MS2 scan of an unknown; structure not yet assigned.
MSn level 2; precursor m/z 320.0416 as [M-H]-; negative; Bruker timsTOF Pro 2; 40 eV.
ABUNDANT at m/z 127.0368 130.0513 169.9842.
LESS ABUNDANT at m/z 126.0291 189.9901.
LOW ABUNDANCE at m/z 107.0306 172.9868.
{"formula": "C12H13F2NO5S", "rdbe": "6", "groups": "carboxylic acid; sulfonamide; benzene ring; morpholine; aryl fluoride", "smiles": "O=C(O)C1COCCN1S(=O)(=O)Cc1cccc(F)c1F", "name": "4-[(2,3-difluorophenyl)methanesulfonyl]morpholine-3-carboxylic acid"}
